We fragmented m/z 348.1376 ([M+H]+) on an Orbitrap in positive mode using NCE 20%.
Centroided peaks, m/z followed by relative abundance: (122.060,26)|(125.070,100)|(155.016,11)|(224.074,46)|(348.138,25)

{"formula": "C17H21N3O3S", "smiles": "Cc1ccc(S(=O)(=O)N2CCC(Oc3cc(C)nc(C)n3)C2)cc1"}
